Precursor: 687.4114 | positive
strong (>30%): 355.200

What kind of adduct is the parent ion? [2M+Na]+. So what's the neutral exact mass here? 332.2100. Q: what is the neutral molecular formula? C19H28N2O3. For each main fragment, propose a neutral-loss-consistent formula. 355.200 C19H28N2NaO3+. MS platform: Bruker timsTOF Pro 2. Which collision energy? 60 eV. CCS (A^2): 256.4.
